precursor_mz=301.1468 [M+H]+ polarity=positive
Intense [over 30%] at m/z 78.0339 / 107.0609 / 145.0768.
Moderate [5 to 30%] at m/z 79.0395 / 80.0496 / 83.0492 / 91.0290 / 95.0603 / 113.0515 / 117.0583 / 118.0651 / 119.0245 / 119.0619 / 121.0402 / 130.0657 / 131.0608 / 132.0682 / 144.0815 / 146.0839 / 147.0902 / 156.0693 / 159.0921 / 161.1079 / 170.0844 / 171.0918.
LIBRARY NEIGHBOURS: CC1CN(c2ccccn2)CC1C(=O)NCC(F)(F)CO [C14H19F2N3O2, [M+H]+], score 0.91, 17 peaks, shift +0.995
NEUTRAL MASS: 300.1386
FORMULA: C16H17FN4O
FRAGMENTS: 113.0515 C5H6FN2+; 107.0609 C6H7N2+; 78.0339 C5H4N+
GROUPS: amide; pyridine; pyrrolidine; aryl fluoride
SMILES: CC1CN(c2ccccn2)CC1C(=O)Nc1ccncc1F
NAME: (3S,4S)-N-(3-fluoropyridin-4-yl)-4-methyl-1-(pyridin-2-yl)pyrrolidine-3-carboxamide
INSTRUMENT: Bruker timsTOF Pro 2
COLLISION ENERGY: 60 eV
CCS: 173.2
